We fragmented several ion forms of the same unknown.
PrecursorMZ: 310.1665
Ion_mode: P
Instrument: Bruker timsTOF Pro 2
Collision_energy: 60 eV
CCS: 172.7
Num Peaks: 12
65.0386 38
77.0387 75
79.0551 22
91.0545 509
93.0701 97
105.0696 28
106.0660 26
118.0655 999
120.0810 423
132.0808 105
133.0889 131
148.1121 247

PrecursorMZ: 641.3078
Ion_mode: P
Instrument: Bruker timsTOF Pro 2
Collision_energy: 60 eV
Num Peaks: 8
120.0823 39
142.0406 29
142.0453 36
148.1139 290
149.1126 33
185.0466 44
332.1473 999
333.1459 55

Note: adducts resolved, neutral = 309.1592 from 310.1665 as [M+H]+; 309.1593 from 641.3078 as [2M+Na]+.
Elemental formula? C17H19N5O. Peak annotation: from the [M+H]+ precursor, 148.1121 C10H14N+, 133.0889 C9H11N+, 120.0810 C8H10N+, 118.0655 C8H8N+, 91.0545 C7H7+. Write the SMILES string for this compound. n12ccnc(C(=O)NCc3ccccc3N(C)CC)c1ncc2. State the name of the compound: N-({2-[ethyl(methyl)amino]phenyl}methyl)imidazo[1,2-a]pyrazine-8-carboxamide.
